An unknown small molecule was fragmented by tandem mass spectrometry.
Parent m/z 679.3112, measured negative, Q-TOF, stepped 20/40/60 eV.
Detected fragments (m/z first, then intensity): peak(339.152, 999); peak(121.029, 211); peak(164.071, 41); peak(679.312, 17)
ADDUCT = [2M-H]-
FORMULA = C17H22F2N2O3
GROUPS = phenol; urea; benzene ring
SMILES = O=C(NCC1CCCCC1(F)F)N1CCOc2cc(O)ccc2C1
